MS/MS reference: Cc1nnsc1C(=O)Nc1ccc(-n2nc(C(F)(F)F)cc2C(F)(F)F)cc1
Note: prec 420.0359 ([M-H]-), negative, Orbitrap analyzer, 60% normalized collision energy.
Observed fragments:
70.9957(1000)
203.0043(79) [C5HF6N2-]
263.0666(23)
